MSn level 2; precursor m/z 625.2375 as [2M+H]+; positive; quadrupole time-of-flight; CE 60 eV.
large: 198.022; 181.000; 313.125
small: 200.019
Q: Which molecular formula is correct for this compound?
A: C14H20N2O4S
Q: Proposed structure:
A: C1(NC(=O)c2cc(C)ccc2S(N)(=O)=O)CC(OCC)C1
